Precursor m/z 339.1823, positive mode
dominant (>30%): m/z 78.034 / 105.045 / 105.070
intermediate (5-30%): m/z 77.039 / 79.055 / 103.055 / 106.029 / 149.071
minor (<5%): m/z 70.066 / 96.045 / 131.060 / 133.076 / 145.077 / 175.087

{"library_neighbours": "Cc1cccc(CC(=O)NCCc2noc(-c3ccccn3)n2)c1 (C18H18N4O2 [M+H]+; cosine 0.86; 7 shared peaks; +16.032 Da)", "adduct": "[M+H]+", "formula": "C19H22N4O2", "smiles": "Cc1ccccc1CNC(=O)N1CCN(C(=O)c2ccccn2)CC1", "instrument": "Bruker timsTOF Pro 2", "collision_energy": "60 eV", "ccs": "171.2"}
